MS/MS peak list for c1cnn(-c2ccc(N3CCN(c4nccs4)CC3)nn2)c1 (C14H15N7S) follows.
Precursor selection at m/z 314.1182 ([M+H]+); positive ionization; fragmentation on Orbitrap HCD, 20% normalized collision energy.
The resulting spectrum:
         m/z    intensity   Annotation
======================================
    314.1182          999   C14H16N7S+
    188.0930          396     C9H10N5+
    127.0323           35     C5H7N2S+
    214.1088           28    C11H12N5+
